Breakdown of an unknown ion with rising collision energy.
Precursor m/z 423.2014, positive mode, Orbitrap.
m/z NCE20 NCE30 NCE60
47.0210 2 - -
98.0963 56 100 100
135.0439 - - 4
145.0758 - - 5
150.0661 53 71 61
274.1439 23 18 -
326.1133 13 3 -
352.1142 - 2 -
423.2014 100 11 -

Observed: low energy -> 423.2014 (C23H27N4O4+) base peak; high energy -> 98.0963 (C6H12N+) base peak.
ADDUCT: [M+H]+
FRAGMENTS: 326.1133 C17H16N3O4+; 274.1439 C16H20NO3+; 150.0661 C7H8N3O+; 98.0963 C6H12N+
FORMULA: C23H26N4O4
SMILES: Cc1cn2nc(OCC3CCN(C(=O)CC4COc5ccccc5O4)CC3)ccc2n1
